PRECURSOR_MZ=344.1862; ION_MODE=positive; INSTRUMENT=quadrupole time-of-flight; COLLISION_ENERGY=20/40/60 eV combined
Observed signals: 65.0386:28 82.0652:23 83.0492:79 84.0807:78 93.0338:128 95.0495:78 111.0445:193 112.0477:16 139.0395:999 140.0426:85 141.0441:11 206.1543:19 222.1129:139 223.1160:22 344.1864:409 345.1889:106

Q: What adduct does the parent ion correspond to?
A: [M+H]+
Q: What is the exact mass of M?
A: 343.1784
Q: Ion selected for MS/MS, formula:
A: C20H26NO4+
Q: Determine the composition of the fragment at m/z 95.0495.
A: C6H7O+
Q: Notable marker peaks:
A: 84.0807 = tetrahydropyridinium (piperidine type)
Q: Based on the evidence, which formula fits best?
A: C20H25NO4
Q: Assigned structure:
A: Cc1ccc(C)c(OC2CCN(Cc3cc(C)c(C(=O)O)o3)CC2)c1
